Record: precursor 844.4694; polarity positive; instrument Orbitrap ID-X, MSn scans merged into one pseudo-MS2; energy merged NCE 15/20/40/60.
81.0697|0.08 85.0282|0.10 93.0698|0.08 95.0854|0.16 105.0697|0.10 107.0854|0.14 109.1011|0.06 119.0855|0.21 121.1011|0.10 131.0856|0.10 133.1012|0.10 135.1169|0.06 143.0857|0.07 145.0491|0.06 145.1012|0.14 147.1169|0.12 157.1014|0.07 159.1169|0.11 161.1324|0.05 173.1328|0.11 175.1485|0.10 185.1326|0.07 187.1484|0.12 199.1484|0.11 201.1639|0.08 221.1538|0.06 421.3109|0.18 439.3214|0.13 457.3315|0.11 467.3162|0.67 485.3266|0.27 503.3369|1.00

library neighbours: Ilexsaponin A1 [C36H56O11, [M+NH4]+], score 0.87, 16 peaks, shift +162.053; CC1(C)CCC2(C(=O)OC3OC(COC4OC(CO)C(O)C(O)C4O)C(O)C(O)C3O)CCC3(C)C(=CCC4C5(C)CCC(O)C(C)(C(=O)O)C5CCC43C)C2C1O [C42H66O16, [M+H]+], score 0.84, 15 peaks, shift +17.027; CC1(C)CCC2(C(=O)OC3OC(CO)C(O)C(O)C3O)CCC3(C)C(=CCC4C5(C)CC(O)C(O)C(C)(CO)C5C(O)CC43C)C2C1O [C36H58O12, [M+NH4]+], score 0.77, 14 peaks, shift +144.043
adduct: [M+NH4]+
neutral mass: 826.4351
formula: C42H66O16
fragments: 503.3369 C30H47O6+; 485.3266 C30H45O5+; 467.3162 C30H43O4+
smiles: CC1CCC2(C(=O)OC3OC(COC4OC(CO)C(O)C(O)C4O)C(O)C(O)C3O)CCC3(C)C(=CCC4C5(C)CCC(O)C(C)(C(=O)O)C5CCC43C)C2C1(C)O
